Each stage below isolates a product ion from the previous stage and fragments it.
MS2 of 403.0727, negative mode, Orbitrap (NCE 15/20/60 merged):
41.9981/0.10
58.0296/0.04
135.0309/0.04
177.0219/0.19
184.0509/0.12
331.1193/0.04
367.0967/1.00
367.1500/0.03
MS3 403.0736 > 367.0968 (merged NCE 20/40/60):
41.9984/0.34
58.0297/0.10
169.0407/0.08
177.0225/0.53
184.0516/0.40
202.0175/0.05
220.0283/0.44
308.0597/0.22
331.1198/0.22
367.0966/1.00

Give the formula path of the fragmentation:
C19H17Cl2N4O2- -(ClH)-> C19H16ClN4O2-
1. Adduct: [M+Cl]-
2. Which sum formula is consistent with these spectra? C19H17ClN4O2
3. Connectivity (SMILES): NC(=O)CC(NC(=O)c1cn[nH]c1-c1ccccc1Cl)c1ccccc1
